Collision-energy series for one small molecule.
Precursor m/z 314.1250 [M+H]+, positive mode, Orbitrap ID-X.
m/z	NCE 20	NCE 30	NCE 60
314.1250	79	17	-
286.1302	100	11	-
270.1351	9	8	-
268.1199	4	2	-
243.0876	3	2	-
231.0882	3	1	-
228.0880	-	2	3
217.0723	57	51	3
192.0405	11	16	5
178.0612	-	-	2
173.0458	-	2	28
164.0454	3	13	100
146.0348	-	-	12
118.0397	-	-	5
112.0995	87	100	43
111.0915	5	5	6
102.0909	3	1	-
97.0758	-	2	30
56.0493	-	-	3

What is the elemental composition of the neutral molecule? C15H15N5O3. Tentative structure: O=C(c1cc2c(=O)nc[nH]c2cn1)N1CCN(C2CC2)C(=O)C1.
